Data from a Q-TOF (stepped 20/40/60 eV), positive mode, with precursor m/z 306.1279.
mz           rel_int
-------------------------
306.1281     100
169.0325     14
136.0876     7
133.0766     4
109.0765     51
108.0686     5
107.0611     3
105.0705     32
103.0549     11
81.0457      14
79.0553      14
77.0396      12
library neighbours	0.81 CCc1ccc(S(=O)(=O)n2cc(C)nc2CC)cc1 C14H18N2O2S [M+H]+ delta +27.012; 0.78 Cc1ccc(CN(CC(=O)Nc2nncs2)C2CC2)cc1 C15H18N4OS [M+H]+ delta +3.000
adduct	[M+H]+
neutral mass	305.1198
formula	C15H19N3O2S
smiles	CCc1ccc(S(=O)(=O)N2Cc3c[nH]nc3C(C)C2)cc1
